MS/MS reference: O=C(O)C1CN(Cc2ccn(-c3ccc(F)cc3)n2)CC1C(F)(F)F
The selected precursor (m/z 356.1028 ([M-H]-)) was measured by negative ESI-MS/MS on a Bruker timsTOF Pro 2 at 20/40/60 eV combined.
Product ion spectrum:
|m/z|Intensität|Zuordnung|
|-----|-----|-----|
|114.0350|54||
|134.0416|999||
|161.0528|23||
|268.0890|99|C15H11FN3O-|
|288.0955|25|C15H12F2N3O-|
|292.1064|211|C15H13F3N3-|
|336.0977|174|C16H13F3N3O2-|
|356.1031|791|C16H14F4N3O2-|
Collision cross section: 182.9
